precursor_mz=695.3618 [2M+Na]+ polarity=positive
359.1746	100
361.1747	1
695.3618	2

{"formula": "C18H25FN2O3", "instrument": "Bruker timsTOF Pro 2", "collision_energy": "20/40/60 eV combined", "ccs": "276.1"}
